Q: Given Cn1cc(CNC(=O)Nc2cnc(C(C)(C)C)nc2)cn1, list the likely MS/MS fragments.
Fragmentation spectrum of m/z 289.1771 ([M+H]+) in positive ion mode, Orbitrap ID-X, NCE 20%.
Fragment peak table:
**Intense (> 30 %)** 95.0604 [C5H7N2+] 178.0978 [C9H12N3O+] 289.1776 [C14H21N6O+]
**Moderate (5–30 %)** 112.0869 [C5H10N3+] 152.1183 [C8H14N3+]
